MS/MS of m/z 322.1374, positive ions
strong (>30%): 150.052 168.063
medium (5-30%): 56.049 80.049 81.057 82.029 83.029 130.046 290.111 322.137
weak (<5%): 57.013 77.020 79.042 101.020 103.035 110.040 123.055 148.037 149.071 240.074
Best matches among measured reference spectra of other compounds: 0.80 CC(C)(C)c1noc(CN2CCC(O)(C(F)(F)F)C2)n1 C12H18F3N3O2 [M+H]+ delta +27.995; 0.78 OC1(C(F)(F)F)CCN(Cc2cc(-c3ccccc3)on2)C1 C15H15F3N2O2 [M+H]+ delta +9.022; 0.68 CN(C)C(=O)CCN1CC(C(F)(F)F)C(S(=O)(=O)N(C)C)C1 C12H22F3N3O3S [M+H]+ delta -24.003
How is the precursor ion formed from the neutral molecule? [M+H]+
Possible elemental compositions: C13H18F3N3O3 (+0.3 ppm), C19H19N3S (+0.5 ppm), C17H21FNO2P (+2.3 ppm); 20 CHNOPSFCl formulas within 5 ppm
Empirical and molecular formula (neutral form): C13H18F3N3O3
Identify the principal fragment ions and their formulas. 168.063 C6H9F3NO+, 150.052 C6H7F3N+, 130.046 C6H6F2N+, 81.057 C5H7N+, 80.049 C5H6N+
Common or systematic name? 1-[6-methoxy-2-(methoxymethyl)pyrimidin-4-yl]-4-(trifluoromethyl)piperidin-4-ol
Structure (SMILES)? n1c(OC)cc(N2CCC(O)(C(F)(F)F)CC2)nc1COC
MS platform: Orbitrap ID-X, MSn scans merged into one pseudo-MS2
Collision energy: merged NCE 20/40/45/60
